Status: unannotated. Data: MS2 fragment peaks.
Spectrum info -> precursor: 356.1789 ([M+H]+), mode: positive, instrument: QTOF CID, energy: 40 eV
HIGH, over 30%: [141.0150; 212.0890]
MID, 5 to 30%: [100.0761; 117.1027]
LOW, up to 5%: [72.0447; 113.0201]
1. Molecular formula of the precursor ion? C17H24F2N3O3+
2. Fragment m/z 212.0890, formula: C11H12F2NO+
3. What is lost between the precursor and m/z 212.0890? C6H12N2O2
4. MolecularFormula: C17H23F2N3O3
5. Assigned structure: CC(C)C(NC(=O)c1c(F)cccc1F)C(=O)NCCC(=O)N(C)C
